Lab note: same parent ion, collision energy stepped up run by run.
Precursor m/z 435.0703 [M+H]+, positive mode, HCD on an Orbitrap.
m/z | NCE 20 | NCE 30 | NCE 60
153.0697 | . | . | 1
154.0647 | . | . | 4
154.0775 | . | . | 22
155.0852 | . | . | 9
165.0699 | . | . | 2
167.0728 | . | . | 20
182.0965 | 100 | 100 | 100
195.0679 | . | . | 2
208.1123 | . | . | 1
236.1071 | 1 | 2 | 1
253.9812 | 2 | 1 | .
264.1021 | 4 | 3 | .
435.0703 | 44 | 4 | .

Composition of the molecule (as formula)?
C23H19BrN2O2
Which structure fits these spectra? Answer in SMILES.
O=C(Nc1ccccc1Br)C1CC(=O)N(c2ccc3c4c(cccc24)CC3)C1
